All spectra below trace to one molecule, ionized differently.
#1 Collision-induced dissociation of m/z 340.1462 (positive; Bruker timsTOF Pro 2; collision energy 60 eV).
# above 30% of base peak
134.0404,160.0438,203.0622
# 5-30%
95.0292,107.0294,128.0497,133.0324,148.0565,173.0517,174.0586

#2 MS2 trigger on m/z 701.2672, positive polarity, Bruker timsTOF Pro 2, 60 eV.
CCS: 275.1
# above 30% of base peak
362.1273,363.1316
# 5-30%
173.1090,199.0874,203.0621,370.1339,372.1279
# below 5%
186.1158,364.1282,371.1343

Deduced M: 339.1389 from 340.1462 as [M+H]+; 339.1390 from 701.2672 as [2M+Na]+.
Question: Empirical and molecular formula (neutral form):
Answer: C19H18FN3O2
Question: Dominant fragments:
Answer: from the [2M+Na]+ precursor, 362.1273 C19H18FN3NaO2+, 203.0621 C11H8FN2O+
Question: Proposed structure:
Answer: CCOc1ccc(NC(=O)c2cc(C)n(-c3ccc(F)cc3)n2)cc1
